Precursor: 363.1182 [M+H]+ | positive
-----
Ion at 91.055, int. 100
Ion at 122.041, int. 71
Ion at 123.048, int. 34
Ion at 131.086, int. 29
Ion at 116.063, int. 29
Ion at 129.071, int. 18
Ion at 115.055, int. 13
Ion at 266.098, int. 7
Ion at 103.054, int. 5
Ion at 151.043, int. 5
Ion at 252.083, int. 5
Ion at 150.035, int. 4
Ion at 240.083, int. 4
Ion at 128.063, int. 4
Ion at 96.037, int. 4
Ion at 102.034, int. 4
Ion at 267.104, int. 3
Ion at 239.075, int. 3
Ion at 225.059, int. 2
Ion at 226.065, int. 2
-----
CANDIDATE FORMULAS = C18H19FN2O3S (+2.4 ppm), C15H24Cl2N4S (+2.9 ppm), C18H14N6O3 (-5.0 ppm), C12H20FN6O2PS (+5.3 ppm), C12H18N4O9 (+9.8 ppm); 117 CHNOPSFCl formulas within 10 ppm
FORMULA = C18H19FN2O3S
DIAGNOSTIC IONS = 91.055 = benzyl/tropylium
SMILES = c1(N(C)S(=O)(=O)c2ccc3c(c2)CCCC3)c(F)cccc1C(N)=O
INSTRUMENT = Bruker timsTOF Pro 2
COLLISION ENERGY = 60 eV
CCS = 179.4
